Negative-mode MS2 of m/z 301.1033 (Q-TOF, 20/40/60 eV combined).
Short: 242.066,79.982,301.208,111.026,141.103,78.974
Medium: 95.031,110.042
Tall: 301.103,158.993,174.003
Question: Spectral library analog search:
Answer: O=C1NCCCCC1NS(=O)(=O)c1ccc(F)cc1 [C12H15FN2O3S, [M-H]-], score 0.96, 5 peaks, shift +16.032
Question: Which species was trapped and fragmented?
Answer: [M-H]-
Question: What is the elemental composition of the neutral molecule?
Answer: C13H19FN2O3S
Question: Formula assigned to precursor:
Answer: C13H18FN2O3S-
Question: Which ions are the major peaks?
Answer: 242.066 C11H13FNO2S-; 174.003 C6H5FNO2S-; 158.993 C6H4FO2S-; 95.031 C6H4F-
Question: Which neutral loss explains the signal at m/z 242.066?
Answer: C2H5NO
Question: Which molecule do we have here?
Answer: 2-(4-fluorobenzenesulfonamido)-N,4-dimethylpentanamide
Question: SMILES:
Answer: CNC(=O)C(CC(C)C)NS(=O)(=O)c1ccc(F)cc1
